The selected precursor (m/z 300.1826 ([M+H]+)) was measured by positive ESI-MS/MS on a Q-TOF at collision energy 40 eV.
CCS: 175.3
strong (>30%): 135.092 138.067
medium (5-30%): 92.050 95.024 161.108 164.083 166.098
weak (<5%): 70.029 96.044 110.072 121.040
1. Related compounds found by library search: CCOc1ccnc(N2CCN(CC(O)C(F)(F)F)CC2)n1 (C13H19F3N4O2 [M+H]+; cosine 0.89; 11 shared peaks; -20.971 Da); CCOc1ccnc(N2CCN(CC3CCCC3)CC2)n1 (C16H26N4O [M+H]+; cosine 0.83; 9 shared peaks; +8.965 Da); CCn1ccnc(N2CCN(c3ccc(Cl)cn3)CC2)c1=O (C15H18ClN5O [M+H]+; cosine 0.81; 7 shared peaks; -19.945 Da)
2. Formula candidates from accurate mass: C16H21N5O (+2.4 ppm), C14H26N3O2P (-3.1 ppm), C10H23F2N5O3 (-5.3 ppm), C13H25N5OS (-8.9 ppm); 16 CHNOPSFCl formulas within 10 ppm
3. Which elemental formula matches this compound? C16H21N5O
4. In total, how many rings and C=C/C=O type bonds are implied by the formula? 9
5. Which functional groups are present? pyridine; piperazine; pyrimidine
6. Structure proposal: CCOc1ccnc(N2CCN(c3cccc(C)n3)CC2)n1
